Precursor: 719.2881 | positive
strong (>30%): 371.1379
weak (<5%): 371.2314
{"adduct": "[2M+Na]+", "neutral_mass": "348.1485", "formula": "C18H21FN2O4", "instrument": "Bruker timsTOF Pro 2", "collision_energy": "20 eV", "ccs": "251.3"}
